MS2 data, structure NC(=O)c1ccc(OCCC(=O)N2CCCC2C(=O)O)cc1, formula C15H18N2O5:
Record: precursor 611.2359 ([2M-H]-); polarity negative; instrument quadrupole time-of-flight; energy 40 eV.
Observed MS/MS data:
**> 30 %** 168.0672 [C8H10NO3-] / 136.0407 [C7H6NO2-]
**5–30 %** 305.1135 [C15H17N2O5-] / 124.0763 [C7H10NO-]
**≤ 5 %** 93.0338 [C6H5O-]
